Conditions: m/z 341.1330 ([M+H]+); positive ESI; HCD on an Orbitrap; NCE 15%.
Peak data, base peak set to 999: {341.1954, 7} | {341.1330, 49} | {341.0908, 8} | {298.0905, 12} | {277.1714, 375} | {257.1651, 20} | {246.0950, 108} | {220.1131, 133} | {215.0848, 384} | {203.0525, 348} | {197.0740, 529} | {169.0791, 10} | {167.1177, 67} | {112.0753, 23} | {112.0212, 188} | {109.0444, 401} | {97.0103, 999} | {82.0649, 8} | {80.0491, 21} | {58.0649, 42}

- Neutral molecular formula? C16H21FN2O3S
- How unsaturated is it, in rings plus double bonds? 7
- Which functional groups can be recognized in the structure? amide; sulfonamide; benzene ring; piperidine; aryl fluoride
- Resolved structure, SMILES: O=C(NC1CC1)C1CCN(S(=O)(=O)Cc2ccc(F)cc2)CC1
